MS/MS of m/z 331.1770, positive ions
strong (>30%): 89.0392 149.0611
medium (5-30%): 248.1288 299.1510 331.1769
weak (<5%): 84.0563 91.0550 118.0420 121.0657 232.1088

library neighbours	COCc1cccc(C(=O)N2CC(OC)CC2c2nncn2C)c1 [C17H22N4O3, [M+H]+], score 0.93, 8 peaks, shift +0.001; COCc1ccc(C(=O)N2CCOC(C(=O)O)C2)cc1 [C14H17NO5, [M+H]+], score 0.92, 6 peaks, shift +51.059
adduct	[M+H]+
neutral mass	330.1692
formula	C17H22N4O3
rdbe	9
groups	amide, methoxy, benzene ring, pyrrolidine
smiles	COCc1ccc(C(=O)N2CC(OC)CC2c2nncn2C)cc1
name	3-[(2S,4R)-4-methoxy-1-[4-(methoxymethyl)benzoyl]pyrrolidin-2-yl]-4-methyl-4H-1,2,4-triazole
instrument	Bruker timsTOF Pro 2
collision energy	20/40/60 eV combined
ccs	184.3
